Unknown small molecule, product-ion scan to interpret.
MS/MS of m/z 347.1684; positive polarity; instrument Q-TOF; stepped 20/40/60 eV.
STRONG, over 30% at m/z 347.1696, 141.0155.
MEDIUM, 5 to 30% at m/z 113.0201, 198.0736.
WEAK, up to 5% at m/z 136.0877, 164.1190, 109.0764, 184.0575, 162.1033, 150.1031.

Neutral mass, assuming [M+H]+: 347.1684 - 1.0073 = 346.1611 Da.
Elemental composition C18H20F2N4O (+1.8 ppm, RDBE 10), picked from 58 formulas within 10 ppm.
MS2 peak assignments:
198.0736 C10H10F2NO+, loss of C8H11N3
184.0575 C9H8F2NO+, loss of C9H13N3
141.0155 C7H3F2O+, loss of C11H18N4
113.0201 C6H3F2+, loss of C12H18N4O
109.0764 C6H9N2+, loss of C12H12F2N2O
These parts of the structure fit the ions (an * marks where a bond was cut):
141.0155 *C(=O)c1ccc(F)cc1F
113.0201 *c1ccc(F)cc1F
109.0764 *c1nc(C)cnc1C
Assigned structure Cc1cnc(C)c(N2CCCN(C(=O)c3ccc(F)cc3F)CC2)n1; molecular formula C18H20F2N4O.
